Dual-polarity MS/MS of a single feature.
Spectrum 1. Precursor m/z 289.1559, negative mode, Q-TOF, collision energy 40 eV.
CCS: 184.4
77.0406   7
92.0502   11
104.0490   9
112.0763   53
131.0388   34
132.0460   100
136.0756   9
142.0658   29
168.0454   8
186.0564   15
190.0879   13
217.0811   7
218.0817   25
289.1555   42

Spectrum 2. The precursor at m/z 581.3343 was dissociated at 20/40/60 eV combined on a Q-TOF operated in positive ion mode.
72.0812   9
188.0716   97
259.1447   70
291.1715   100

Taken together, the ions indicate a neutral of 290.1632 from 289.1559 as [M-H]-, 290.1635 from 581.3343 as [2M+H]+.
Proposed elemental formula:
C16H22N2O3
Annotate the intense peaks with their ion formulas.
from the [2M+H]+ precursor, 291.1715 C16H23N2O3+; 259.1447 C15H19N2O2+; 188.0716 C11H10NO2+; 72.0812 C4H10N+
Translate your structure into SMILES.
COCc1ccccc1NC(=O)C1CC(=O)N(C(C)C)C1
Common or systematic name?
N-[2-(methoxymethyl)phenyl]-5-oxo-1-(propan-2-yl)pyrrolidine-3-carboxamide
